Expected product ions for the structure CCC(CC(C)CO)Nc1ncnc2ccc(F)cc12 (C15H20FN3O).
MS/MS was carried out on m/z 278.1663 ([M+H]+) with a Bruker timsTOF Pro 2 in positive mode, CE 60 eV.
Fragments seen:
major (above 30% of base peak): [147.036; 120.025]
moderate (5-30%): [164.062; 148.034; 137.052; 100.019]
minor (below 5%): [110.041]
